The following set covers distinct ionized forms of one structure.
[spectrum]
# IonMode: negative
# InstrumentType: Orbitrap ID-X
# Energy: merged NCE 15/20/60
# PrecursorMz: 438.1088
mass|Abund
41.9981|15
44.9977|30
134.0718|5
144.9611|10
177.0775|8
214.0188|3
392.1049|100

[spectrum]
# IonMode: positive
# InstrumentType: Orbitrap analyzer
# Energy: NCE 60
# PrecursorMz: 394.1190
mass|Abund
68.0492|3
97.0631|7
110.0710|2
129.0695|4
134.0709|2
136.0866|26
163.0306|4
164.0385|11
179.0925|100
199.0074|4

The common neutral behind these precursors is 393.1106 from 438.1088 as [M+HCOO]-, 393.1117 from 394.1190 as [M+H]+.
Formula: C18H21Cl2N5O
Fragments: from the [M+H]+ precursor, 199.0074 C10H9Cl2+, 179.0925 C8H11N4O+, 164.0385 C10H9Cl+, 136.0866 C7H10N3+, 97.0631 C4H7N3+
Smiles: Cc1nc2n(n1)CC(NC(=O)N1CCCC1c1ccc(Cl)c(Cl)c1)CC2
